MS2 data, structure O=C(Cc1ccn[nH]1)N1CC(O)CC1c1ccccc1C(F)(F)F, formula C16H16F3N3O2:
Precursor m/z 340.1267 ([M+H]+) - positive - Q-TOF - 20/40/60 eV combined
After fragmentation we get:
ABUNDANT:
81.045 / 214.085 [C11H11F3N+] / 340.127 [C16H17F3N3O2+]
LESS ABUNDANT:
109.041 / 147.061 / 154.066 / 168.077 [C7H10N3O2+] / 174.072 / 192.083 / 194.078 / 232.095 [C11H13F3NO+] / 265.077 / 305.091 [C16H12F3N2O+] / 320.121 [C16H16F2N3O2+] / 322.117 [C16H15F3N3O+]
